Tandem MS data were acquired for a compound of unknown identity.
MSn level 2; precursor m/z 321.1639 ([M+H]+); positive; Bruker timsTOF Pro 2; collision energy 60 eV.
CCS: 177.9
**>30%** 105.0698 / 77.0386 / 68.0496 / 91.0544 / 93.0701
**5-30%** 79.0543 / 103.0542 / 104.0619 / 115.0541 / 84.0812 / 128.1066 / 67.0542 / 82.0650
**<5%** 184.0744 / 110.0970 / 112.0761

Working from [M+H]+: M = 321.1639 - 1.0073 = 320.1566 Da.
formula_candidates=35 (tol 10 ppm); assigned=C17H24N2O2S; error=+2.4 ppm; rdbe=7
Can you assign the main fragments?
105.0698 C8H9+, loss of C9H16N2O2S
93.0701 C7H9+, loss of C10H16N2O2S
91.0544 C7H7+, loss of C10H18N2O2S; benzyl/tropylium
77.0386 C6H5+, loss of C11H20N2O2S; phenyl
68.0496 C4H6N+, loss of C13H19NO2S
Annotated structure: 3-hydroxy-N-({3-[(methylsulfanyl)methyl]phenyl}methyl)-8-azabicyclo[3.2.1]octane-8-carboxamide (C17H24N2O2S), CSCc1cccc(CNC(=O)N2C3CCC2CC(O)C3)c1
